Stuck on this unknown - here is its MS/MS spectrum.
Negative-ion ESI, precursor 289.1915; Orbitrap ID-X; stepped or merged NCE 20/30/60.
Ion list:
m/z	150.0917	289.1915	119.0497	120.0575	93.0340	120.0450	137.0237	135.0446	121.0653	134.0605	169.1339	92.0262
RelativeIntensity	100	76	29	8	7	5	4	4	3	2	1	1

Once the [M-H]- adduct is accounted for, M = 289.1915 + 1.0073 = 290.1988 Da.
5 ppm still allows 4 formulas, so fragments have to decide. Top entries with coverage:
C12H27ClN6 +0.7 ppm, 0%
C17H26N2O2 -2.2 ppm, 98%
C10H23FN8O +3.1 ppm, 73%
C17H26N2O2 was retained as the molecular formula: -2.2 ppm, RDBE 6, best fragment agreement.
Interpretation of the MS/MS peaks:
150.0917 C9H12NO-, loss of C8H13NO
121.0653 C8H9O-, loss of C9H16N2O
120.0575 C8H8O-, loss of C9H17N2O
119.0497 C8H7O-, loss of C9H18N2O
93.0340 C6H5O-, loss of C11H20N2O
Substructure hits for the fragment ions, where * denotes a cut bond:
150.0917 *N(C)C(C)c1cccc(O)c1
121.0653 *C(C)c1cccc(O)c1
120.0575 *C(C)c1cccc(O)c1
119.0497 *C(C)c1cccc(O)c1
Verdict: CC(c1cccc(O)c1)N(C)C(=O)NC1CCCCCC1 (formula C17H26N2O2).
